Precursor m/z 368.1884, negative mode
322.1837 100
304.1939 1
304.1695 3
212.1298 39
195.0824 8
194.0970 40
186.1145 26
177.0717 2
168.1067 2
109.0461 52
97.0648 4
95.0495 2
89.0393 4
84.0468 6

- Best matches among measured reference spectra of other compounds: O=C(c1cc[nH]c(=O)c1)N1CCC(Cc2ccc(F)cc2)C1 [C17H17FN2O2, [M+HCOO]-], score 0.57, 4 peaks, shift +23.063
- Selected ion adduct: [M+HCOO]-
- Which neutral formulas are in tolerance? C18H26FNO3 (+1.6 ppm), C16H28F3NS (+2.3 ppm), C12H27FN5O2P (+4.8 ppm), C21H25NO2 (+5.2 ppm), C11H23F2N7O2 (+6.4 ppm); 21 CHNOPSFCl formulas within 10 ppm
- Formula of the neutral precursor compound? C18H26FNO3
- Which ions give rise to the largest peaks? 322.1837 C18H25FNO3-, 194.0970 C14H12N-, 109.0461 C7H6F-
- What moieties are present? amide, alcohol, benzene ring, aryl fluoride
- Propose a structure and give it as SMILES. CC(CC(=O)NC1(CCO)CCOCC1)Cc1cccc(F)c1
- Which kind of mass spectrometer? Bruker timsTOF Pro 2
- CE: 40 eV
- Collision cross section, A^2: 187.1
